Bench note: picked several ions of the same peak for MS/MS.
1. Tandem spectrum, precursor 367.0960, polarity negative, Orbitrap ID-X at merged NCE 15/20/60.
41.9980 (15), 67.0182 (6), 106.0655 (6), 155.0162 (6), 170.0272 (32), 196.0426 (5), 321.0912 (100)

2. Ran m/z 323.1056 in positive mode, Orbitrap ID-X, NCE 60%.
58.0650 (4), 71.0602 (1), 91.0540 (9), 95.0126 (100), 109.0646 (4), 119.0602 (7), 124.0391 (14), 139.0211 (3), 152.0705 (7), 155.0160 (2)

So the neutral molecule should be 322.0978 from 367.0960 as [M+HCOO]-; 322.0983 from 323.1056 as [M+H]+.
Composition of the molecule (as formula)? C15H18N2O4S
Write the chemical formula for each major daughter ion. from the [M+HCOO]- precursor, 321.0912 C15H17N2O4S-; 170.0272 C7H8NO2S-; 155.0162 C7H7O2S-; 106.0655 C7H8N-; 41.9980 CNO-
Structure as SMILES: C(CCNC(=O)c1ccco1)NS(=O)(=O)c1ccc(C)cc1
